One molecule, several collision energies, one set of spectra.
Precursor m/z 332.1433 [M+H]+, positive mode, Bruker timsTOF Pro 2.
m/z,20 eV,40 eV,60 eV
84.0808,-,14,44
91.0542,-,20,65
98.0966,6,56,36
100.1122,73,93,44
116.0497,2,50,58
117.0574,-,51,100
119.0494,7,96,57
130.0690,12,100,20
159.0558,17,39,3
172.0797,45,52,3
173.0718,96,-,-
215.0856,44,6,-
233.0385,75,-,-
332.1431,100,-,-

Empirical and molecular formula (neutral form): C17H21N3O2S. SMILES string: Cc1ccccc1-c1nnc(SCC(=O)N2CCC(C)CC2)o1.
